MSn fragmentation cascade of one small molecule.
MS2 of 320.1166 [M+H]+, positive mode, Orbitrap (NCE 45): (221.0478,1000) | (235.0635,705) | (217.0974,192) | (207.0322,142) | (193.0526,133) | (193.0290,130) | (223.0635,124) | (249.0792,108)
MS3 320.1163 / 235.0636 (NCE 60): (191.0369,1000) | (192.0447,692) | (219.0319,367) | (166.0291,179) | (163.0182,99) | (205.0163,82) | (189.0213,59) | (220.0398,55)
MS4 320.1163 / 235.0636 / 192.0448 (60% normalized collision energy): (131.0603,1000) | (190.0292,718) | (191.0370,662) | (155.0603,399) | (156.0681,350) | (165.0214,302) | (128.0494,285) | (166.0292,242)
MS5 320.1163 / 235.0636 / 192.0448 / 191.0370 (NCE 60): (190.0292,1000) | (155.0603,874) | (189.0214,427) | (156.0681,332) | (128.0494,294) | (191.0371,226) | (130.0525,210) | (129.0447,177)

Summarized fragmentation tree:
C16H19ClN3O2+, minus C4H7NO gives C12H12ClN2O+, minus C2H3O gives C10H9ClN2+, minus H gives C10H8ClN2+
Q: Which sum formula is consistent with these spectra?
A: C16H18ClN3O2
Q: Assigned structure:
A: COc1ccc2ncc(Cl)c(N(C)CC(=O)NC3CC3)c2c1
